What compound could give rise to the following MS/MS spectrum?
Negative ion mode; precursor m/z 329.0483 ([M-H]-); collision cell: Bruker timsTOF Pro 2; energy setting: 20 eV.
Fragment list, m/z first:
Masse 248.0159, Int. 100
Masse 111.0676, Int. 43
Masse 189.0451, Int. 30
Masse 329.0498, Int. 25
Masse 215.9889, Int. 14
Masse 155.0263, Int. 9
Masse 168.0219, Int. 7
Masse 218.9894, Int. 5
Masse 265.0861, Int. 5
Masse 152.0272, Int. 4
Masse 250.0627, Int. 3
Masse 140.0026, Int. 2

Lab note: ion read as [M-H]-, so M = 329.0483 + 1.0073 = 330.0556 Da.
Elemental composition C12H15ClN4O3S (+0.7 ppm, RDBE 7), picked from 98 formulas within 10 ppm.
Top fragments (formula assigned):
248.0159 C9H11ClNO3S-, loss of C3H3N3
215.9889 C8H7ClNO2S-, loss of C4H7N3O
189.0451 C5H9N4O2S-, loss of C7H5ClO
155.0263 C8H8ClO-, loss of C4H6N4O2S
111.0676 C4H7N4-, loss of C8H7ClO3S
Give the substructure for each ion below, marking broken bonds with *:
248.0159 *N(C)S(=O)(=O)Cc1cc(Cl)ccc1OC
215.9889 *c1ccc(Cl)cc1CS(=O)(=O)N(*)C
189.0451 *CS(=O)(=O)N(C)Cc1nnc[nH]1
155.0263 *Cc1cc(Cl)ccc1OC
Matched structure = 1-(5-chloro-2-methoxyphenyl)-N-methyl-N-[(4H-1,2,4-triazol-3-yl)methyl]methanesulfonamide, C12H15ClN4O3S, COc1ccc(Cl)cc1CS(=O)(=O)N(C)Cc1nnc[nH]1
